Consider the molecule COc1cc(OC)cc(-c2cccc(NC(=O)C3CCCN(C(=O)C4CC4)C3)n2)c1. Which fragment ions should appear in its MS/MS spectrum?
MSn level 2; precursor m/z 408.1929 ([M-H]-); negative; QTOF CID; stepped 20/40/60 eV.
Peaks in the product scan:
(408.1937,1.000), (229.0987,0.447), (214.0752,0.196), (241.0623,0.180), (110.0618,0.115), (226.0391,0.087), (198.0434,0.077), (213.0673,0.034), (340.1670,0.031), (323.1413,0.022)
CCS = 208.3
